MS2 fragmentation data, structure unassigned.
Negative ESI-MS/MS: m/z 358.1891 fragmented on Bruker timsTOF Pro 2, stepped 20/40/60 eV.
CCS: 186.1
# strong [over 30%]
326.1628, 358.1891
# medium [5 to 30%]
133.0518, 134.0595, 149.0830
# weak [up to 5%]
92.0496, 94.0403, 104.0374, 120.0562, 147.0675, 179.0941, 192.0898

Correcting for [M-H]-, the parent compound comes out at 358.1891 + 1.0073 = 359.1964 Da.
A 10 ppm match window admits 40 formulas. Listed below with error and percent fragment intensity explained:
C15H26FN5O4 -1.4 ppm, 100%
C18H25N5O3 +1.8 ppm, 100%
C16H30N3O4P -2.8 ppm, 100%
C17H30ClN3O3 -3.3 ppm, 100%
Result: C18H25N5O3 (+1.8 ppm, RDBE 9). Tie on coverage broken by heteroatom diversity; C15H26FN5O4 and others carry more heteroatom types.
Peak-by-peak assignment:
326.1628 C17H20N5O2-, loss of methanol (CH4O)
179.0941 C8H11N4O-, loss of C10H13NO2
149.0830 C7H9N4-, loss of C11H15NO3
134.0595 C8H8NO-, loss of C10H16N4O2
133.0518 C6H5N4-, loss of C12H19NO3
Cleaved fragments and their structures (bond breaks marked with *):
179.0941 *CN1CC(OC)C(c2c[nH]nn2)C1
149.0830 *CN1CC(*)C(c2c[nH]nn2)C1
133.0518 *C1CN(*)CC1c1c[nH]nn1
The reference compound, COCc1ccccc1CNC(=O)CN1CC(OC)C(c2c[nH]nn2)C1, has the formula C18H25N5O3.
